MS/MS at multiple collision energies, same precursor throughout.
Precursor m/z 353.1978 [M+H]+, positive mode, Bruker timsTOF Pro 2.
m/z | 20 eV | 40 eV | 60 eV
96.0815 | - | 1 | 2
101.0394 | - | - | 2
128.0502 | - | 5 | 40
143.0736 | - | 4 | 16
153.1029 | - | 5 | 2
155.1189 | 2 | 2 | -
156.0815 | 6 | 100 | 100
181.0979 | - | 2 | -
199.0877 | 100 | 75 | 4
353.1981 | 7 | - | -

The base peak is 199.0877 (C12H11N2O+) when the collision energy is low and 156.0815 (C11H10N+) when it is high.
Question: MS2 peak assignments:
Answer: 199.0877 C12H11N2O+; 156.0815 C11H10N+; 143.0736 C10H9N+; 128.0502 C9H6N+
Question: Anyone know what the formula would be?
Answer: C20H24N4O2
Question: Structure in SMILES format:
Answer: CN1CC2C(CCCN2C(=O)NCCc2ccc3ccccc3n2)C1=O
